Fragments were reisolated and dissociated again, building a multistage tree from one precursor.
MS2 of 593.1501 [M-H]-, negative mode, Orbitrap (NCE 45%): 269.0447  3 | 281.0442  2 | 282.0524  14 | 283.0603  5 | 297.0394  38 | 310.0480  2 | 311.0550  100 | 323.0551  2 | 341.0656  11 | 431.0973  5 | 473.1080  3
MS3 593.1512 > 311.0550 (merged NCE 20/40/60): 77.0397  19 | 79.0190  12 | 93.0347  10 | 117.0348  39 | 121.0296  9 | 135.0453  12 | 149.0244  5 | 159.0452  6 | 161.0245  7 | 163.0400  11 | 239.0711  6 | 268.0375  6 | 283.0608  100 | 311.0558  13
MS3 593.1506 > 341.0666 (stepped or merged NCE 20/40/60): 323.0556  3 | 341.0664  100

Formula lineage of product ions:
C27H29O15- -(C10H18O9)-> C17H11O6-
C27H29O15- -(C9H16O8)-> C18H13O7-
formula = C27H30O15
np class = Shikimates and Phenylpropanoids; Flavonoids; Flavones
name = Saponarin
smiles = O=c1cc(-c2ccc(O)cc2)oc2cc(OC3OC(CO)C(O)C(O)C3O)c(C3OC(CO)C(O)C(O)C3O)c(O)c12
reported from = Plagiomnium cuspidatum, Hordeum vulgare, Bryonia dioica, Bryonia alba
